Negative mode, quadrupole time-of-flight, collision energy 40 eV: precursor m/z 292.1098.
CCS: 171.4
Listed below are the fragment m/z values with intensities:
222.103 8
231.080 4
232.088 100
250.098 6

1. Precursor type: [M-H]-
2. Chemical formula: C17H15N3O2
3. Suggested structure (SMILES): CC(=O)Nc1cc(C)ccc1-c1nc2ccccc2nc1O
4. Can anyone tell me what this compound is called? N-[2-(3-hydroxyquinoxalin-2-yl)-5-methylphenyl]acetamide
